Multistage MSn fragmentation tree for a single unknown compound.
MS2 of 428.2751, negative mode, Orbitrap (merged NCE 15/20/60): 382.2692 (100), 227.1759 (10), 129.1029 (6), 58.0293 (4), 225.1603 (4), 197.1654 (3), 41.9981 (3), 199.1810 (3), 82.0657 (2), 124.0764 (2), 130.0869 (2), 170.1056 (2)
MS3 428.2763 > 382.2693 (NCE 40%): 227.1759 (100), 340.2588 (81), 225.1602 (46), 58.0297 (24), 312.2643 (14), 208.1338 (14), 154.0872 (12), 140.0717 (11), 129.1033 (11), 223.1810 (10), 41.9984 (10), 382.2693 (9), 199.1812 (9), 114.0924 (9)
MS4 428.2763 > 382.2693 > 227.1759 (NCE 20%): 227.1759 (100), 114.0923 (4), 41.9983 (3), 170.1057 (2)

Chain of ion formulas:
C21H38N3O6- -(CH2O2)-> C20H36N3O4- -(C8H13NO2)-> C12H23N2O2-
Question: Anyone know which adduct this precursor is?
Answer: [M+HCOO]-
Question: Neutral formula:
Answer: C20H37N3O4
Question: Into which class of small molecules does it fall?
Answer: Amino acids, peptides, and analogues
Question: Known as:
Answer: Calpain inhibitor I
Question: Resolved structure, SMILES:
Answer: CCCCC(C=O)NC(=O)C(CC(C)C)NC(=O)C(CC(C)C)NC(C)=O
